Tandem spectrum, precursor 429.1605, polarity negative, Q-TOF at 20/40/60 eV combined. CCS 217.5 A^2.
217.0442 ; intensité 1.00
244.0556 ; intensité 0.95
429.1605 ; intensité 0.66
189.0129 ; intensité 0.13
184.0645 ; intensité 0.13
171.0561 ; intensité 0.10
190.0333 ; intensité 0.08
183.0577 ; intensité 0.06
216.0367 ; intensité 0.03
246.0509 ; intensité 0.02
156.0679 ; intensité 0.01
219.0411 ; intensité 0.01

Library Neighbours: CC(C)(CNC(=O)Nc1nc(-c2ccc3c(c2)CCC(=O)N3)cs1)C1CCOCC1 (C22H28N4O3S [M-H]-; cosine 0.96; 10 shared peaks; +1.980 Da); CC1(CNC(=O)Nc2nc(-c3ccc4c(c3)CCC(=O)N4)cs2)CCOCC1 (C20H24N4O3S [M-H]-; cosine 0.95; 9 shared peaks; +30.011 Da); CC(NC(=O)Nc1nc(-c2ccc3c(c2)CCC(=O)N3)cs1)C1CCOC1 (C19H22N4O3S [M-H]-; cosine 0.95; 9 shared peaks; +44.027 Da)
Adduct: [M-H]-
Neutral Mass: 430.1675
Formula: C21H26N4O4S
Fragments: 244.0556 C12H10N3OS-; 217.0442 C11H9N2OS-
Smiles: COC1(C(C)NC(=O)Nc2nc(-c3ccc4c(c3)CCC(=O)N4)cs2)CCOCC1
Name: 1-[1-(4-methoxyoxan-4-yl)ethyl]-3-[4-(2-oxo-1,2,3,4-tetrahydroquinolin-6-yl)-1,3-thiazol-2-yl]urea
